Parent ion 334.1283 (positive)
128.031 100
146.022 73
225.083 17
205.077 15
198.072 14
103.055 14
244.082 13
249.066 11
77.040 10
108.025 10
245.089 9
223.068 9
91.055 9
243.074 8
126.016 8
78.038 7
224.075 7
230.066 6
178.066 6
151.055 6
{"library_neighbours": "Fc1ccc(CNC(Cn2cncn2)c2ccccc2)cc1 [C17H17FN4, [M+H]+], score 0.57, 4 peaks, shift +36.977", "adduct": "[M+H]+", "formula": "C16H14F3N5", "precursor_ion": "C16H15F3N5+", "fragments": "249.066 C13H8F3N2+; 245.089 C14H11F2N2+; 225.083 C14H10FN2+; 146.022 C6H3F3N+; 128.031 C6H4F2N+; 108.025 C6H3FN+; 103.055 C8H7+; 77.040 C6H5+", "diagnostic_ions": "91.055 = benzyl/tropylium, 77.040 = phenyl", "groups": "benzene ring; pyridine; trifluoromethyl", "smiles": "FC(F)(F)c1cccnc1NCc1cccc(Cn2cncn2)c1", "instrument": "Bruker timsTOF Pro 2", "collision_energy": "60 eV", "ccs": "168.3"}
